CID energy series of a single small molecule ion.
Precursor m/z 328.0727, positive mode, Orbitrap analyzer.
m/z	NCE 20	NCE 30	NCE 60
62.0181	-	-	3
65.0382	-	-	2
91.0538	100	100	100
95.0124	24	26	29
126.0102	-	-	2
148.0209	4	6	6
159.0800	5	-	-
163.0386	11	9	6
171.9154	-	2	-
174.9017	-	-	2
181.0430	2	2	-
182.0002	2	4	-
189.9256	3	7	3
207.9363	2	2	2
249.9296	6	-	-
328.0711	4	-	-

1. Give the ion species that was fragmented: [M+H]+
2. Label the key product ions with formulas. 95.0124 C5H3O2+, 91.0538 C7H7+
3. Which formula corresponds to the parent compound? C18H14ClNO3
4. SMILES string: c1cc(OCc2ccccc2)c(NC(=O)c2ccco2)cc1Cl
5. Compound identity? N-[2-(benzyloxy)-5-chlorophenyl]-2-furamide
